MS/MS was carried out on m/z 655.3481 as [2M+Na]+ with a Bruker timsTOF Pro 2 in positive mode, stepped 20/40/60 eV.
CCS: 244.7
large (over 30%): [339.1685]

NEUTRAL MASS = 316.1787
FORMULA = C18H24N2O3
FRAGMENTS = 339.1685 C18H24N2NaO3+
